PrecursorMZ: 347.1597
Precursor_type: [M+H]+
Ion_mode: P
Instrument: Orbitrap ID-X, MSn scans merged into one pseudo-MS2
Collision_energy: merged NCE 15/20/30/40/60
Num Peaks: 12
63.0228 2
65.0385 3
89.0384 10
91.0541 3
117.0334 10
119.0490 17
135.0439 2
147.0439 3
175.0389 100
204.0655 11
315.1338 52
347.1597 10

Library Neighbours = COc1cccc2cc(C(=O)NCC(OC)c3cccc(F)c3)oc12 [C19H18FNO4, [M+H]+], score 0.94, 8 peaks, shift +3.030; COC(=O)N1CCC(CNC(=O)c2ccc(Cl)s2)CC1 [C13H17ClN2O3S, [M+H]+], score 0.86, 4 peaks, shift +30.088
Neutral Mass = 346.1529
Formula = C18H22N2O5
Fragments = 315.1338 C17H19N2O4+, 175.0389 C10H7O3+, 119.0490 C8H7O+
Rdbe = 9
Smiles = COC(=O)N1CCC(CNC(=O)c2cc3cccc(OC)c3o2)CC1
